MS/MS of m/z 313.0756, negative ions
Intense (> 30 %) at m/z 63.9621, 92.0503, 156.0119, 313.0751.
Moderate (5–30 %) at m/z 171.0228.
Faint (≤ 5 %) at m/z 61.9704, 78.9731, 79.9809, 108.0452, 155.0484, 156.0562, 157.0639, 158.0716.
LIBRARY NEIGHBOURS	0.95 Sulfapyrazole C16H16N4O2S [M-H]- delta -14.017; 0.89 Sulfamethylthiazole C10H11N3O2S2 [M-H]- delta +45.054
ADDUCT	[M-H]-
FORMULA	C15H14N4O2S
SMILES	Nc1ccc(S(=O)(=O)Nc2ccnn2-c2ccccc2)cc1
NAME	sulfaphenazole
INSTRUMENT	Orbitrap ID-X, MSn scans merged into one pseudo-MS2
COLLISION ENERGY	merged NCE 20/40/45/60
